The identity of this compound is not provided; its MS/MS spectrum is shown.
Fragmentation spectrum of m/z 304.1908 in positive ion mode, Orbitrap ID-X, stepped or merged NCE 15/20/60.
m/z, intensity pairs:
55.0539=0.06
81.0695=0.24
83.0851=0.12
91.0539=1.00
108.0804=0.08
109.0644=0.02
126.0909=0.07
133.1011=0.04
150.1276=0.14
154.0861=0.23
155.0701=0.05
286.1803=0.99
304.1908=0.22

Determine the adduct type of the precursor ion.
[M+H]+
Candidate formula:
C18H25NO3
2D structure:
C(=O)(O)C1CCCCC1C(=O)NC(C)CCc1ccccc1
